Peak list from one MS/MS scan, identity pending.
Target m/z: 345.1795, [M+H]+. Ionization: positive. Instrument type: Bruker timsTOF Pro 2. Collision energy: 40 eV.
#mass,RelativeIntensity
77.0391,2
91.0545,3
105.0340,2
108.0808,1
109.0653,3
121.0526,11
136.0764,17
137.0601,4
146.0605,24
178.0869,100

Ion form [M+H]+; neutral M computed as 345.1795 - 1.0073 = 344.1722.
Against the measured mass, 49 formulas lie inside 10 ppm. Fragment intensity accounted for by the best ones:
C12H21FN8O3 +0.5 ppm, 100%
C17H23F3N2O2 +3.1 ppm, 100%
C15H20N8O2 +3.8 ppm, 100%
C19H24N2O4 -4.0 ppm, 100%
While C17H23F3N2O2 and C15H20N8O2 explain an equal share of the peaks, the assignment goes to C17H23F3N2O2 (+3.1 ppm, RDBE 6).
Fragments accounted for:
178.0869 C10H12NO2+, loss of C7H12F3N
146.0605 C9H8NO+, loss of C8H16F3NO
121.0526 C7H7NO+, loss of C10H17F3NO
Structural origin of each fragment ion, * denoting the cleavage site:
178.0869 *Cc1ccc(OC)c(NC(C)=O)c1
146.0605 *Cc1ccc(*)c(NC(C)=O)c1
121.0526 *Nc1cc(*)ccc1OC
Verdict: C1(C(F)(F)F)CCC(NCc2ccc(OC)c(NC(C)=O)c2)CC1 (formula C17H23F3N2O2).
